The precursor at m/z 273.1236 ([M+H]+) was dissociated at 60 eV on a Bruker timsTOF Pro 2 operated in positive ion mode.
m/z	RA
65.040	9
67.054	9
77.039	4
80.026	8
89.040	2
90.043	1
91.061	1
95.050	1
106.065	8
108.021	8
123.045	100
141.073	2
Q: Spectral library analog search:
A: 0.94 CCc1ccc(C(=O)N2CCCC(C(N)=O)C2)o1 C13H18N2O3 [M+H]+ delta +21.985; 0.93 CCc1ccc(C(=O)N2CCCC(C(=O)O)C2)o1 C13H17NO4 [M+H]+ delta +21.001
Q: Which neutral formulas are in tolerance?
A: C7H18ClFN6O2 (-0.2 ppm), C15H16N2O3 (+0.8 ppm), C8H22ClN4O2P (-2.1 ppm); 28 CHNOPSFCl formulas within 10 ppm
Q: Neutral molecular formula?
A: C15H16N2O3
Q: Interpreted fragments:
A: 123.045 C7H7O2+; 108.021 C6H4O2+; 80.026 C5H4O+; 67.054 C5H7+; 65.040 C5H5+
Q: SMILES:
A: CCc1ccc(C(=O)Nc2ccc(CC(N)=O)cc2)o1
